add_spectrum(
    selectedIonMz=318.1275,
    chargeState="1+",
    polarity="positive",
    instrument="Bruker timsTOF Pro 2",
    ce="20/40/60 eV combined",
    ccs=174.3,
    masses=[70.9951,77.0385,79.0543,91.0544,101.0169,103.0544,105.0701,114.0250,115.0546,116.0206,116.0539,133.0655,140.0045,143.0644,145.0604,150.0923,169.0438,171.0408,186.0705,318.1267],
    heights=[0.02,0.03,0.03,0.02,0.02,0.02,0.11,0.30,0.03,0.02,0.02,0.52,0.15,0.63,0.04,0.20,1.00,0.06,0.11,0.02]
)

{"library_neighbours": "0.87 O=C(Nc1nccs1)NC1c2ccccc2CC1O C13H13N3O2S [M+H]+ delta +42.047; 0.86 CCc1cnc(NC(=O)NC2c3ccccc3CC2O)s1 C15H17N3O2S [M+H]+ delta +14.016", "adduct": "[M+H]+", "formula": "C16H19N3O2S", "precursor_ion": "C16H20N3O2S+", "fragments": "186.0705 C7H12N3OS+; 169.0438 C7H9N2OS+; 150.0923 C9H12NO+; 143.0644 C6H11N2S+; 140.0045 C5H4N2OS+; 133.0655 C9H9O+; 114.0250 C4H6N2S+; 105.0701 C8H9+", "diagnostic_ions": "77.0385 = phenyl", "groups": "alcohol; urea; benzene ring; thiazole", "smiles": "CCCc1csc(NC(=O)NC2c3ccccc3CC2O)n1"}
